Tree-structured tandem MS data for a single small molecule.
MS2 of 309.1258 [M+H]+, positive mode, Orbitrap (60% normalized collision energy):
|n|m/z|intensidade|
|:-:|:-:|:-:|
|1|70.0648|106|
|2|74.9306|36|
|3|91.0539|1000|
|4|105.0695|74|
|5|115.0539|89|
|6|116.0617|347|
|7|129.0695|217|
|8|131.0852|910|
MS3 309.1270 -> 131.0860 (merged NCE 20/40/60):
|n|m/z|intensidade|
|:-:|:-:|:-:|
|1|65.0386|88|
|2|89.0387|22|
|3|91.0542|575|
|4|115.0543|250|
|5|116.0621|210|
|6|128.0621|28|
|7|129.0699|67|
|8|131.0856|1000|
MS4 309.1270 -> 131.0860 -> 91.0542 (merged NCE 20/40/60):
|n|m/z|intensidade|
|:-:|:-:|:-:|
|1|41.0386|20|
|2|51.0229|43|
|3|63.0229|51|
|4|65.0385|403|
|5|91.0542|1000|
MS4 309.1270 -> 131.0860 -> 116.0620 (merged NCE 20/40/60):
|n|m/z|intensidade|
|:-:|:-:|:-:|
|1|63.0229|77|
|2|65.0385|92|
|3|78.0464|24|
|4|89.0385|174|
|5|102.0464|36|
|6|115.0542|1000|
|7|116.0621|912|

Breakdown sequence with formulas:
C15H21N2O3S+ -(C5H10N2O3S)-> C10H11+ -(C3H4)-> C7H7+
C15H21N2O3S+ -(C5H10N2O3S)-> C10H11+ -(CH3)-> C9H8+
Identify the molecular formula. C15H20N2O3S. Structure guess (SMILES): Cc1cccc(C2(C(=O)N3CCC(S(N)(=O)=O)C3)CC2)c1. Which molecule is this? 1-[1-(3-methylphenyl)cyclopropanecarbonyl]pyrrolidine-3-sulfonamide.
